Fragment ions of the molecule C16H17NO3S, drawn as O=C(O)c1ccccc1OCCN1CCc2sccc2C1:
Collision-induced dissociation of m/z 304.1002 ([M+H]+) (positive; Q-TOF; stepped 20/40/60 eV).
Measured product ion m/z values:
91.0548 (14), 119.0496 (14), 121.0289 (11), 121.0654 (9), 123.0268 (11), 137.0425 (6), 149.0602 (12), 166.0688 (56), 176.0710 (100), 194.0816 (51), 286.0903 (9), 304.1006 (81)
CCS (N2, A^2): 166.3
